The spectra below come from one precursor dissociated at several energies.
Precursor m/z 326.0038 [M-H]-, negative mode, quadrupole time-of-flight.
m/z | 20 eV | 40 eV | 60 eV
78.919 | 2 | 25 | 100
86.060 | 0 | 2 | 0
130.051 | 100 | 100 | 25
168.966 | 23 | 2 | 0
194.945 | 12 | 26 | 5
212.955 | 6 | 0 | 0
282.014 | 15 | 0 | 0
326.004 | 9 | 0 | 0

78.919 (Br-) becomes the base peak at high energy, while 130.051 (C5H8NO3-) holds that role at low energy.
Fragments	282.014 C12H13BrNO2-, 194.945 C8H4BrO-, 168.966 C7H6Br-, 130.051 C5H8NO3-, 78.919 Br-
Formula	C13H14BrNO4
Smiles	O=C(O)C1COCCN1C(=O)Cc1cccc(Br)c1
